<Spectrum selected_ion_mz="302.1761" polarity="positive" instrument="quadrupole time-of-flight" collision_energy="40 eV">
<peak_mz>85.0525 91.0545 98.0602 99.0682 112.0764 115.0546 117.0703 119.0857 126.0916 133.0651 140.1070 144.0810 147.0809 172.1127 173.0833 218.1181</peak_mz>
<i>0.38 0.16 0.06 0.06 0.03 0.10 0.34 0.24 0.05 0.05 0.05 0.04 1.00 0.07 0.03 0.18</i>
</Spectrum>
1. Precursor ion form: [M+H]+
2. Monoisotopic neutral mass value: 301.1678
3. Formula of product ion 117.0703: C9H9+
4. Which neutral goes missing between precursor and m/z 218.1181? C5H8O
5. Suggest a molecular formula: C18H23NO3
6. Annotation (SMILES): C(=O)(COc1ccc2c(c1)CCC2)N1CCOCC12CCC2
7. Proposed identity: 2-(2,3-dihydro-1H-inden-5-yloxy)-1-{8-oxa-5-azaspiro[3.5]nonan-5-yl}ethan-1-one
